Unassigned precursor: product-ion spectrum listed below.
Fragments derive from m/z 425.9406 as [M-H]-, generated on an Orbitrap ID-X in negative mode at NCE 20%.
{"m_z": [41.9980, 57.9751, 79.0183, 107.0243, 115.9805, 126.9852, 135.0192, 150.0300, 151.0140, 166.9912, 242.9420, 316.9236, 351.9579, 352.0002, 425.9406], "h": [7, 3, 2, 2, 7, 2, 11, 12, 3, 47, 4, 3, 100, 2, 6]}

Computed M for [M-H]-: 425.9406 + 1.0073 = 426.9479
Allowing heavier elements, C14H10IN3O3S fits at -2.1 ppm (RDBE 11).
Candidate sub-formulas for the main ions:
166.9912 C6H3N2O2S-, loss of C8H6INO
135.0192 C6H3N2O2-, loss of C8H6INOS
41.9980 CNO-, loss of C13H9IN2O2S; cyanate
Portions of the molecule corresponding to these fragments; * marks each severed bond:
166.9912 *Sc1nnc(-c2ccco2)o1
135.0192 *c1nnc(-c2ccco2)o1
Name: 2-{[5-(2-furyl)-1,3,4-oxadiazol-2-yl]sulfanyl}-N-(4-iodophenyl)acetamide; Formula: C14H10IN3O3S; SMILES: O=C(CSc1nnc(-c2ccco2)o1)Nc1ccc(I)cc1
